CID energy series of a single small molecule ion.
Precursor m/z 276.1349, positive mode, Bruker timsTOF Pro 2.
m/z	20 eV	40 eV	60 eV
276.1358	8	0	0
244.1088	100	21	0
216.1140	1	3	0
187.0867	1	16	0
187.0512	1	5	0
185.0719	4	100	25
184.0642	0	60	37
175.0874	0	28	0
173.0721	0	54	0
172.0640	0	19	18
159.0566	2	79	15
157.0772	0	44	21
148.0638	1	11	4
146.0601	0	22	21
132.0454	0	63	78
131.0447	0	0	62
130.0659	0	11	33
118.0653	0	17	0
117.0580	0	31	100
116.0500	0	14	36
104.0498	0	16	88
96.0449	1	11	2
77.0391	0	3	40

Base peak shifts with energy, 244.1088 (C13H14N3O2+) first, then 117.0580 (C8H7N+) at the top of the ramp.
1. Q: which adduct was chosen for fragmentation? [M+H]+
2. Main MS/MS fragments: 244.1088 C13H14N3O2+; 187.0867 C11H11N2O+; 185.0719 C11H9N2O+; 184.0642 C11H8N2O+; 175.0874 C10H11N2O+; 173.0721 C10H9N2O+; 172.0640 C10H8N2O+; 159.0566 C9H7N2O+
3. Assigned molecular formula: C14H17N3O3
4. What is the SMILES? COCc1nc2cc(NC3CCN(C)C3=O)ccc2o1
